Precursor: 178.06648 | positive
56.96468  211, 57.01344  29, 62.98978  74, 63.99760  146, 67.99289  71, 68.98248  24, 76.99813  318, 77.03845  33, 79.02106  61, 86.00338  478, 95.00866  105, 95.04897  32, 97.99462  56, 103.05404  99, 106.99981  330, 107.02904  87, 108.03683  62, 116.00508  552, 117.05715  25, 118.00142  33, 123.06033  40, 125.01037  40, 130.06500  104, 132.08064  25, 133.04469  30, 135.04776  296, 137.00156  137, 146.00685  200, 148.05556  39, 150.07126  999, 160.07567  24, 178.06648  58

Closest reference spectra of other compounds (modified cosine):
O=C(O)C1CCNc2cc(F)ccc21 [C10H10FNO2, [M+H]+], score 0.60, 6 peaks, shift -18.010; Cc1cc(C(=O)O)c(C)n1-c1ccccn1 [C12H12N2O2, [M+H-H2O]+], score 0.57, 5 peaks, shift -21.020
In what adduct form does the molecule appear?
[M+H-H2O]+
Monoisotopic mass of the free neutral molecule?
195.0696
Formula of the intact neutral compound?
C10H10FNO2
Telltale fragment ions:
77.03845 = phenyl
Proposed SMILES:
O=C(O)C1CNc2ccc(F)cc2C1
Instrument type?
Orbitrap ID-X, MSn scans merged into one pseudo-MS2
Energy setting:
NCE 15/20/40/60 merged
